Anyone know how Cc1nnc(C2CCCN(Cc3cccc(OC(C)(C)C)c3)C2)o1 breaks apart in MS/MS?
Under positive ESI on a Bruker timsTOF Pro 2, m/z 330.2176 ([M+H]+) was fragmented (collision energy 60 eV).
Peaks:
77.0391 36 "C6H5+"
79.0548 11 "C6H7+"
107.0498 100 "C7H7O+"
Ion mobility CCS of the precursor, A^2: 191.1
